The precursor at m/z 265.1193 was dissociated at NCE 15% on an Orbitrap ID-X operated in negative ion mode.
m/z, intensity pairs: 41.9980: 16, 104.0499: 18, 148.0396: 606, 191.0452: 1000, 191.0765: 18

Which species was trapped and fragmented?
[M-H]-
Suggest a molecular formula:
C13H18N2O4
Structural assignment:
CC(C)(C)OC(=O)NC(Cc1ccncc1)C(=O)O
